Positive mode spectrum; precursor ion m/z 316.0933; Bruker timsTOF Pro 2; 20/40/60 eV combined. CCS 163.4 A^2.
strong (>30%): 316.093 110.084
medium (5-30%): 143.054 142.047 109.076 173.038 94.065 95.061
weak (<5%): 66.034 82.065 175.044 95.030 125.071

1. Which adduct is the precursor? [M+H]+
2. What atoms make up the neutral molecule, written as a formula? C13H15F2N3O2S
3. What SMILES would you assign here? Cc1nn(C)c(C)c1S(=O)(=O)N(C)c1cc(F)ccc1F
4. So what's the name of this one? N-(2,5-difluorophenyl)-N,1,3,5-tetramethyl-1H-pyrazole-4-sulfonamide
